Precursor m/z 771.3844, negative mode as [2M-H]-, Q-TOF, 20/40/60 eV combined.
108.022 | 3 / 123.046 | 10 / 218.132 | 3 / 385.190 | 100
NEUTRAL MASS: 386.1954
FORMULA: C20H26N4O4
PRECURSOR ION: C40H51N8O8-
SMILES: c1cc(OCC(=O)NCC2CCn3ncc(C(=O)NC(C)C)c3C2)ccc1O
